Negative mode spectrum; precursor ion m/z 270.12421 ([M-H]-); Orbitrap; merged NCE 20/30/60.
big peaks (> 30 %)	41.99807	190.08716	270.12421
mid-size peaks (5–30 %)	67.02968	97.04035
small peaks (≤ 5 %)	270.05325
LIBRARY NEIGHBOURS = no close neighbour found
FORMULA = C15H17N3O2
RDBE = 9
SMILES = c12cc(C(=O)NCc3ccn[nH]3)ccc1OCC2(C)C
